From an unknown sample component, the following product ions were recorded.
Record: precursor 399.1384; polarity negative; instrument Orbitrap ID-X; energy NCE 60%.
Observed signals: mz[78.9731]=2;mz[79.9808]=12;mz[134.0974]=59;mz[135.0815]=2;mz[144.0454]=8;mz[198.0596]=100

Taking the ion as [M-H]-, the neutral mass is 399.1384 + 1.0073 = 400.1457 Da.
Formula: C21H24N2O4S, 0.0 ppm, RDBE 11 (one of 77 candidates at 5 ppm).
What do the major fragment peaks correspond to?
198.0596 C9H12NO2S-, loss of C12H11NO2
144.0454 C9H6NO-, loss of C12H17NO3S
134.0974 C9H12N-, loss of C12H11NO4S
79.9808 H2NO2S-, loss of C21H21NO2
Structural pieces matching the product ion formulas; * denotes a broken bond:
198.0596 *NS(=O)(=O)c1cccc(C(C)C)c1
144.0454 *C1Cc2ccccc2NC1=O
79.9808 *NS(*)(=O)=O
Our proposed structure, CC(C)c1cccc(S(=O)(=O)NC(=O)CCC2Cc3ccccc3NC2=O)c1, matches the formula C21H24N2O4S.
